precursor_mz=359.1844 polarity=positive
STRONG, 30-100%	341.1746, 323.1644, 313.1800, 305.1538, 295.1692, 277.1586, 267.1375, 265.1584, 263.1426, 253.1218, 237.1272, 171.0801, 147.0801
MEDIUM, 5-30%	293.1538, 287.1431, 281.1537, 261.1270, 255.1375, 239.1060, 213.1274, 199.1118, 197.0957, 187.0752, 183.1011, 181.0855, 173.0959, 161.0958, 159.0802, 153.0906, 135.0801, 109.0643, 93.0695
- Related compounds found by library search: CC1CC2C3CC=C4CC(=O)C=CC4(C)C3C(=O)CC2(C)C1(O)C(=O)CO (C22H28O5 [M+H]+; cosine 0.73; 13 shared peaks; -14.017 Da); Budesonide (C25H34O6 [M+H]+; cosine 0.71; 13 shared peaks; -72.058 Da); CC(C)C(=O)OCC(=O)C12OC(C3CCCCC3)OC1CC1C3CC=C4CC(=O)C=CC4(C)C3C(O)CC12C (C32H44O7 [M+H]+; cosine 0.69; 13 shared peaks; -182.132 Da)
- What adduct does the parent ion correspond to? [M+H]+
- What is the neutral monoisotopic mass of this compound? 358.1780
- Which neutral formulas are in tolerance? C14H29ClF2N4S (+0.5 ppm), C16H26F4O4 (+1.1 ppm), C21H26O5 (-2.5 ppm), C19H25F3O3 (+4.3 ppm); 31 CHNOPSFCl formulas within 5 ppm
- Top-ranked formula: C21H26O5
- Loss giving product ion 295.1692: CH4O3
- How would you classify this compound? Steroids and steroid derivatives / Hydroxysteroids
- SMILES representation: C1=CC(=O)C=C2CCC3C(C(=O)CC4(C)C3CCC4(O)C(=O)CO)C12C
- Identity: prednisone
- MS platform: Orbitrap ID-X
- CE: 20% (normalized)
